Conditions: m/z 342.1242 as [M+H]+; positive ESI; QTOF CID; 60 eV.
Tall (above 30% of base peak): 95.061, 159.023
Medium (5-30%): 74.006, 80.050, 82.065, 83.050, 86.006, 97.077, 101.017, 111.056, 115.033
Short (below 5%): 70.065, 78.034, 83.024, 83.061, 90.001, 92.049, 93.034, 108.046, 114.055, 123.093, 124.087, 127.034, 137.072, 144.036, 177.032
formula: C13H19N5O4S
groups: sulfonamide, imidazole
smiles: Cc1noc(C2CCC(CNS(=O)(=O)c3cn(C)c(C)n3)O2)n1
